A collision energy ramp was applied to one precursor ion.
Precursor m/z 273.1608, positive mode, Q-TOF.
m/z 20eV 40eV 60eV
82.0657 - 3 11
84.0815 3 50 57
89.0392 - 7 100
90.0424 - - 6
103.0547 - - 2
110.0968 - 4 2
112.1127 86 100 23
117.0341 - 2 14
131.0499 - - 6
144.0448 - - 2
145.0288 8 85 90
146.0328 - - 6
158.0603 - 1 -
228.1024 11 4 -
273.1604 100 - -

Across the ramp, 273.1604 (C16H21N2O2+) is the base peak at the low end and 89.0392 (C7H5+) at the high end.
Anyone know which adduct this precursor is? [M+H]+. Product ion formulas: 228.1024 C14H14NO2+, 145.0288 C9H5O2+, 117.0341 C8H5O+, 112.1127 C7H14N+, 89.0392 C7H5+, 84.0815 C5H10N+, 82.0657 C5H8N+. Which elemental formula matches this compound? C16H20N2O2. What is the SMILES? CCN1CCCC(NC(=O)c2coc3ccccc23)C1.
